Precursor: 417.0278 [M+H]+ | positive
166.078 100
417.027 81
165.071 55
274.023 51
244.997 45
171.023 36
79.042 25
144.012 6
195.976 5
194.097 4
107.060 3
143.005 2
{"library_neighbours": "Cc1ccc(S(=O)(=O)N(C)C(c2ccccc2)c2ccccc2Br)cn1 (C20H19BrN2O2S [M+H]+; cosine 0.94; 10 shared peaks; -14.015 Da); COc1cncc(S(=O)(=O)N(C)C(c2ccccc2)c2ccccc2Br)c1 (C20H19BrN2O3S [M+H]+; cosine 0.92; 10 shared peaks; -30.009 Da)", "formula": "C19H17BrN2O2S", "fragments": "274.023 C14H13BrN+, 244.997 C13H10Br+, 166.078 C13H10+, 165.071 C13H9+, 79.042 C5H5N+", "name": "N-[(2-bromophenyl)(phenyl)methyl]-N-methylpyridine-3-sulfonamide", "smiles": "CN(C(c1ccccc1)c1ccccc1Br)S(=O)(=O)c1cccnc1", "instrument": "Bruker timsTOF Pro 2", "collision_energy": "stepped 20/40/60 eV", "ccs": "182.3"}
